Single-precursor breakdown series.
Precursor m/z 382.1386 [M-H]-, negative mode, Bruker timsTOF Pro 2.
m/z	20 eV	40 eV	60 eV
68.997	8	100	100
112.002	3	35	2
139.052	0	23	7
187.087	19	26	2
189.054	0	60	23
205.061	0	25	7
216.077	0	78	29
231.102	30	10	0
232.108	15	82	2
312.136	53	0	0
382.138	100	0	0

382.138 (C18H19F3N3O3-) is most intense at low collision energy but is overtaken by 68.997 (CF3-) at high collision energy.
Q: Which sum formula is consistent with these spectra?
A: C18H20F3N3O3
Q: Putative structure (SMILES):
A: CC(C)C(NC(=O)C(F)(F)F)C(=O)N(Cc1cccnc1)Cc1ccco1
